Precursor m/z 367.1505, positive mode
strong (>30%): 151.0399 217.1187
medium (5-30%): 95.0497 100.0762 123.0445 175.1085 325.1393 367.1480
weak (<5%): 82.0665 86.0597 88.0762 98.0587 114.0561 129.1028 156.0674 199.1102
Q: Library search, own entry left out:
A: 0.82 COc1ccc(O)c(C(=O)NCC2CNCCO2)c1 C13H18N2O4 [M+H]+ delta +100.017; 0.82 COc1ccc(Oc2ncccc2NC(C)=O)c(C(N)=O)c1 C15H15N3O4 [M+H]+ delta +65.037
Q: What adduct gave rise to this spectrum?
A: [M+H]+
Q: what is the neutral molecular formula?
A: C17H22N2O7
Q: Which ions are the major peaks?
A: 217.1187 C9H17N2O4+, 175.1085 C7H15N2O3+, 151.0399 C8H7O3+, 100.0762 C5H10NO+, 95.0497 C6H7O+
Q: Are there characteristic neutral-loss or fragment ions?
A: 100.0762 = methylene-morpholinium
Q: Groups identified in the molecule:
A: carboxylic acid; amide; phenol; methoxy; benzene ring; morpholine
Q: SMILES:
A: C1CN(C(=O)c2cc(OC)ccc2O)CC(CN(CC(=O)O)C(C)=O)O1
Q: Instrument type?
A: Bruker timsTOF Pro 2
Q: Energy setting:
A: 20/40/60 eV combined
Q: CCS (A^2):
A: 183.0
